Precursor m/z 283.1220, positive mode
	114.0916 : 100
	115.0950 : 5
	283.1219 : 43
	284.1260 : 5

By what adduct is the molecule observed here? [M+H]+
Elemental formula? C14H19ClN2O2
Identify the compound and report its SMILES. O=C(CCN1CCCC1CO)Nc1ccccc1Cl
Compound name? N-(2-chlorophenyl)-3-[(2S)-2-(hydroxymethyl)pyrrolidin-1-yl]propanamide
Instrument: Bruker timsTOF Pro 2
Energy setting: 20 eV
